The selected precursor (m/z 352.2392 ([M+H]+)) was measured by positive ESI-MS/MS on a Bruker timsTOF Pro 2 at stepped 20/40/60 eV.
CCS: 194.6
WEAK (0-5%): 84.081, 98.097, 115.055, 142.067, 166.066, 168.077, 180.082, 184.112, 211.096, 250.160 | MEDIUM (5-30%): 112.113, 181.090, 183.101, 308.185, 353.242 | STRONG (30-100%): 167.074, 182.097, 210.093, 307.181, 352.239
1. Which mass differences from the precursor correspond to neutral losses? C2H7N (dimethylamine or ethylamine) to 307.181
2. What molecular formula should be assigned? C22H29N3O
3. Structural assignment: Cc1ccc2nc(C3CC3)cc(C(=O)N(C)CC3(N(C)C)CCC3)c2c1
